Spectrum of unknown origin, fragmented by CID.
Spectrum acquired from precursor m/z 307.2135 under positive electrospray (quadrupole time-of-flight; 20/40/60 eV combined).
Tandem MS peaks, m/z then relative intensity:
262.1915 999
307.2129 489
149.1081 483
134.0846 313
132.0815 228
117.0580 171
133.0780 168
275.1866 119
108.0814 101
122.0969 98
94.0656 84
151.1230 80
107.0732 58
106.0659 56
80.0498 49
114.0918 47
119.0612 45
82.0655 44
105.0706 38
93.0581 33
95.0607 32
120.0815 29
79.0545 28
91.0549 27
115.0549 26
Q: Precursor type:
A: [M+H]+
Q: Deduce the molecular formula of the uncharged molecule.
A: C16H26N4O2
Q: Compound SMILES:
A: COCC1(C(N)=O)CCCN1Cc1cnc(C(C)(C)C)nc1
